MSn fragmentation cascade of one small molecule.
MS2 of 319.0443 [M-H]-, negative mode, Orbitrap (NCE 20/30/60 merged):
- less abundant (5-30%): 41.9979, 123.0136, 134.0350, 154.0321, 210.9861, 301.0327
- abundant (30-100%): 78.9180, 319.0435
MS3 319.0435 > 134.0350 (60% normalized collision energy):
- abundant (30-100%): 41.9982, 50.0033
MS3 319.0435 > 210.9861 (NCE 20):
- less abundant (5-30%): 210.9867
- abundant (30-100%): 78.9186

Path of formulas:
C15H16BrN2O- -(C7H8O)-> C8H8BrN2-
Neutral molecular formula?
C15H17BrN2O
Annotated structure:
c1(Br)ccc(C(C)=NNC(=O)C2CC23CCC3)cc1
